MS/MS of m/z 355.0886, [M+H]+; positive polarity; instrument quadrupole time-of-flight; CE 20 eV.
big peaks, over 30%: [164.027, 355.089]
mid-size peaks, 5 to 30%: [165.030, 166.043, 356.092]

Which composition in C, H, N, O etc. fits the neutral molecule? C16H19ClN2O3S. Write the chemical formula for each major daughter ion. 166.043 C9H9ClN+, 164.027 C9H7ClN+. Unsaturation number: 8. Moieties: amide; sulfone; benzene ring; indole; pyrrolidine; aryl chloride. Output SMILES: CS(=O)(=O)CC1CCN(C(=O)Cn2ccc3ccc(Cl)cc32)C1.
